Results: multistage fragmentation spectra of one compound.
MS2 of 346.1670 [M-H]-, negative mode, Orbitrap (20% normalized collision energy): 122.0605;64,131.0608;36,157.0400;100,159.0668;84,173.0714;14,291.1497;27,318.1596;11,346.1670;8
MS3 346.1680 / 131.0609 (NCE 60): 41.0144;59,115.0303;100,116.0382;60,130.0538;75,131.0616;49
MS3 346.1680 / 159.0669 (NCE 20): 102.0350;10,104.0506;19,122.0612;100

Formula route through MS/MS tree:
C20H20N5O-, minus C12H13NO gives C8H7N4-
1. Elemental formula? C20H21N5O
2. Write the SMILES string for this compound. CC1(c2ccccc2)CC(NC(=O)Cc2ccc(-n3cnnn3)cc2)C1
